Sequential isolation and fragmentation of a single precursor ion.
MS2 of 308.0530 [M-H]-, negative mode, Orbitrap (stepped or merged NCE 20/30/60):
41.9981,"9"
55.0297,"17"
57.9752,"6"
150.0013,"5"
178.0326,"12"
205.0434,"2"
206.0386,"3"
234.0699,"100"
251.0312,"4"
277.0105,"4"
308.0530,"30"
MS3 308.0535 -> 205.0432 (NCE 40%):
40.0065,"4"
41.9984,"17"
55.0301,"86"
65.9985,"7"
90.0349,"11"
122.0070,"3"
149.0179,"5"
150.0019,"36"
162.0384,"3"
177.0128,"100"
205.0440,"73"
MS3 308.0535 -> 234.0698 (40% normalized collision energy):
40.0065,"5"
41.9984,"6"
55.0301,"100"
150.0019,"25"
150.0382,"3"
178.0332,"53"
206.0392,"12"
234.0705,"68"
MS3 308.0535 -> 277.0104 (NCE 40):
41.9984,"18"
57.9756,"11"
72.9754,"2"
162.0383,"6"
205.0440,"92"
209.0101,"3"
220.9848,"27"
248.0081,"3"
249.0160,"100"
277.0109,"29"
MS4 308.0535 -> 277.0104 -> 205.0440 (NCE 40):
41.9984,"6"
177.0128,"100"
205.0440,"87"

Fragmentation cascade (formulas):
C13H14N3O2S2- -(C3H5NOS)-> C10H9N2OS-
C13H14N3O2S2- -(CH5N)-> C12H9N2O2S2- -(C2OS)-> C10H9N2OS-
Formula	C13H15N3O2S2
Name	N-methyl-2-[(4-oxo-5,6,7,8-tetrahydro-3H-[1]benzothiolo[2,3-d]pyrimidin-2-yl)sulfanyl]acetamide
Smiles	[nH]1c(SCC(=O)NC)nc2sc3c(c2c1=O)CCCC3
